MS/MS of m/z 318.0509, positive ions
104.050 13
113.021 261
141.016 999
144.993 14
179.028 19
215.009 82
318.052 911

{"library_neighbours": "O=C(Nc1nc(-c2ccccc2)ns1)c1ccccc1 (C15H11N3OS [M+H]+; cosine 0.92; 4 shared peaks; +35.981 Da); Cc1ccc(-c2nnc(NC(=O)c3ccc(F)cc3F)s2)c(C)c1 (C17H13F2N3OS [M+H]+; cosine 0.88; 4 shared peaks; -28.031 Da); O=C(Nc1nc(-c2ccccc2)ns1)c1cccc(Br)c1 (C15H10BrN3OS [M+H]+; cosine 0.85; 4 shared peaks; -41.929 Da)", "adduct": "[M+H]+", "candidate_formulas": "C15H9F2N3OS (+0.6 ppm), C9H11F4N3O3S (-6.6 ppm), C11H9F2N3O6 (-7.3 ppm), C7H10F3N5O4S (+9.7 ppm); 74 CHNOPSFCl formulas within 10 ppm", "formula": "C15H9F2N3OS", "fragments": "113.021 C6H3F2+", "smiles": "O=C(Nc1nc(-c2ccccc2)ns1)c1ccc(F)cc1F", "instrument": "Bruker timsTOF Pro 2", "collision_energy": "stepped 20/40/60 eV", "ccs": "166.3"}
